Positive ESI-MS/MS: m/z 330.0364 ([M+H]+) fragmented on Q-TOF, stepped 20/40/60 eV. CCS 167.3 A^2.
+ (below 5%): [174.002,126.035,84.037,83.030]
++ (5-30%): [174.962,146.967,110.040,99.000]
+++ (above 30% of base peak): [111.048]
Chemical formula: C14H13ClFNO3S
Which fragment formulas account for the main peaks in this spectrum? 174.962 C6H4ClO2S+; 174.002 C6H5FNO2S+; 146.967 C5H4ClOS+; 110.040 C6H5FN+; 99.000 C5H4Cl+
What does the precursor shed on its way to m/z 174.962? C8H10FNO
Identified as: 5-chloro-2-ethoxy-N-(4-fluorophenyl)benzene-1-sulfonamide
Structure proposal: CCOc1ccc(Cl)cc1S(=O)(=O)Nc1ccc(F)cc1
